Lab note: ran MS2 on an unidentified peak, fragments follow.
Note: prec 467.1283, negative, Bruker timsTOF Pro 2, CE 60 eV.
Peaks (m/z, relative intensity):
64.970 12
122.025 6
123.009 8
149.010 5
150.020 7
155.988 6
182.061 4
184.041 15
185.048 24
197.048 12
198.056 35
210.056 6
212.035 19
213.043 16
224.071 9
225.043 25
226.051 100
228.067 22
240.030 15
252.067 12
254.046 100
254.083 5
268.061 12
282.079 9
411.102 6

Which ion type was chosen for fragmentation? [M-H]-. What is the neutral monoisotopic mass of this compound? 468.1355. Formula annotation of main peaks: 254.046 C14H8NO4-, 228.067 C13H10NO3-, 226.051 C13H8NO3-. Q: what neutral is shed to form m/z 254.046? C10H15NO2S. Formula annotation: C24H24N2O6S. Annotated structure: COc1ccc(C(=O)Nc2ccc3c(c2)OCCO3)cc1S(=O)(=O)N(C)Cc1ccccc1.
